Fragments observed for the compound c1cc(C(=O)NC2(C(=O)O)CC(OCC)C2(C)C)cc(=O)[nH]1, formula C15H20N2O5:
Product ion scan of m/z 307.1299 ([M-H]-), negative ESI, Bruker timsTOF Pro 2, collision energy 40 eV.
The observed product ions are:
94.0303 [1.000] C5H4NO-, 163.0518 [0.515] C8H7N2O2-, 148.0284 [0.236] C7H4N2O2-, 93.0223 [0.142] C5H3NO-, 217.0990 [0.136] C12H13N2O2-, 122.0243 [0.114] C6H4NO2-, 136.0406 [0.057] C7H6NO2-, 135.0557 [0.049] C7H7N2O-
Collision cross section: 176.2
